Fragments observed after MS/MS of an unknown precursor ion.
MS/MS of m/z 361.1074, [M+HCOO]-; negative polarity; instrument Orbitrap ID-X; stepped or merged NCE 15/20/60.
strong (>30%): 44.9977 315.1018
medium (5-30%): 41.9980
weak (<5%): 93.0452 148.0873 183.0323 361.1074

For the [M+HCOO]- case the neutral comes to 361.1074 - 44.9982 = 316.1092 Da.
Taking C16H17ClN4O from the 28 candidates at 5 ppm (+0.3 ppm error, RDBE 10).
Identify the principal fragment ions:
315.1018 C16H16ClN4O-, loss of formic acid from the adduct (CH2O2)
41.9980 CNO-, loss of C16H18ClN3O2; cyanate
Identified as 1-[(4-chlorophenyl)methyl]-3-[1-(pyridin-2-yl)azetidin-3-yl]urea (C16H17ClN4O); SMILES: O=C(NCc1ccc(Cl)cc1)NC1CN(c2ccccn2)C1
